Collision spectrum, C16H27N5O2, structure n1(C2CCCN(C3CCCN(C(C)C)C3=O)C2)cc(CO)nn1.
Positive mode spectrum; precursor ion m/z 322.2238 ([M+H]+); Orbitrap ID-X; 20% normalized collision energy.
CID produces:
112.112 8 C7H14N+
193.170 12 C12H21N2+
223.181 100 C13H23N2O+
322.224 8 C16H28N5O2+
